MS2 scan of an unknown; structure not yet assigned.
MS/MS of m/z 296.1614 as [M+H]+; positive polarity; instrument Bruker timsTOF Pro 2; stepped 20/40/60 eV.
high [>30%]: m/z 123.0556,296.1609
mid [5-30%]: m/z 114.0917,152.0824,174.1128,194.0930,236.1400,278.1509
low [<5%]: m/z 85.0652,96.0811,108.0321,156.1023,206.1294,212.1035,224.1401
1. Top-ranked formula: C14H21N3O4
2. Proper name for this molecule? 3-[1-(5-ethyl-1H-pyrazol-3-yl)-N-[(oxolan-2-yl)methyl]formamido]propanoic acid
3. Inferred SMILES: CCc1cc(C(=O)N(CCC(=O)O)CC2CCCO2)n[nH]1
